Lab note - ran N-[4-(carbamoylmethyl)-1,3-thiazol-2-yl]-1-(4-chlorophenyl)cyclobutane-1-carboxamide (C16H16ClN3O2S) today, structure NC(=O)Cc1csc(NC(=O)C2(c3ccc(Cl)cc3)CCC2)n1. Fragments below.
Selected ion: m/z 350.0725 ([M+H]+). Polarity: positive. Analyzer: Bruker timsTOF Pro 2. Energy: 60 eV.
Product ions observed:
**++, 5 to 30%** 101.0388 [C8H5+], 113.0173 [C4H5N2S+], 115.0547 [C9H7+], 128.0624 [C10H8+]
**+++, over 30%** 102.0465 [C8H6+], 125.0157 [C7H6Cl+], 129.0704 [C10H9+], 130.0780 [C10H10+], 137.0157 [C8H6Cl+]
CCS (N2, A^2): 182.4
